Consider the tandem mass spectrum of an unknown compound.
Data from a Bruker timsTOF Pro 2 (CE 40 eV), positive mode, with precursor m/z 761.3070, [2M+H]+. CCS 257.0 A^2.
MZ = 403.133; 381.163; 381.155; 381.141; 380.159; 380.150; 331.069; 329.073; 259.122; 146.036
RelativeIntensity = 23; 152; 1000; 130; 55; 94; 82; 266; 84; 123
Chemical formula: C20H20N4O4
Structural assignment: C(=O)(NCC1(c2ccc3c(c2)OCO3)CCOCC1)c1cnn2cccnc12
